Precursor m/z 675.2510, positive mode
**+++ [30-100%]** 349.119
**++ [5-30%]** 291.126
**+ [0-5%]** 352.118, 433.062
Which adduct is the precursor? [2M+Na]+. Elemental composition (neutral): C15H22N2O4S. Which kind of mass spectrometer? Bruker timsTOF Pro 2. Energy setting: 40 eV. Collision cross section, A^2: 256.5.
